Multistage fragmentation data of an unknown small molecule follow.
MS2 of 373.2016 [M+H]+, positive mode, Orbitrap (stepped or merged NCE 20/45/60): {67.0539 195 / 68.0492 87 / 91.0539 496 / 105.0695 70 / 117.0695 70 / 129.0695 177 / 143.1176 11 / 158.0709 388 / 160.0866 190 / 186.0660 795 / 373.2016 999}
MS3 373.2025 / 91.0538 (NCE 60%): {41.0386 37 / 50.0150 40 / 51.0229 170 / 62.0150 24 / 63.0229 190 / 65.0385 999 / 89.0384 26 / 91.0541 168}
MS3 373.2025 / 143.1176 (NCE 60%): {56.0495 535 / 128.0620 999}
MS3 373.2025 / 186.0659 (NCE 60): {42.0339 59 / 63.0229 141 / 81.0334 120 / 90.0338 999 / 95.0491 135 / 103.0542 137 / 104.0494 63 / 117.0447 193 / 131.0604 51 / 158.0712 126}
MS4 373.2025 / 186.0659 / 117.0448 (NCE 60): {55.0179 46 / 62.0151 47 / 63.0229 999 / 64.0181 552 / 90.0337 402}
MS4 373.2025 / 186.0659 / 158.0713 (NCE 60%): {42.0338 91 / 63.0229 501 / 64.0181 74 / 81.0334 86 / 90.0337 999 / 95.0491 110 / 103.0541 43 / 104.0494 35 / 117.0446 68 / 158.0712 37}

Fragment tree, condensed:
C23H25N4O+, minus C16H18N4O gives C7H7+
C23H25N4O+, minus C13H17N gives C10H8N3O+, minus CO gives C9H8N3+
formula	C23H24N4O
smiles	Cc1nc(-c2ccc(C(=O)N3C4CCC3CC(c3ccccc3)C4)cc2)n[nH]1
name	(1R,3R,5S)-8-[4-(5-methyl-4H-1,2,4-triazol-3-yl)benzoyl]-3-phenyl-8-azabicyclo[3.2.1]octane
